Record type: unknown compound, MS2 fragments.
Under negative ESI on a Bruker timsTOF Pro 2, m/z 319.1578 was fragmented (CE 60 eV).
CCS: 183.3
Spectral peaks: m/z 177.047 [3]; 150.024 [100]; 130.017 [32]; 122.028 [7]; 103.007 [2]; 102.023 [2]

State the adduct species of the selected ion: [M-H]-. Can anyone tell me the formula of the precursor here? C16H20FN4O2-. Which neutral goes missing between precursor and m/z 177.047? C7H14N2O. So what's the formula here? C16H21FN4O2. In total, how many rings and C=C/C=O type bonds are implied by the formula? 8. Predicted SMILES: CN(C)C(=O)CN1CCC(Nc2nc3c(F)cccc3o2)CC1.
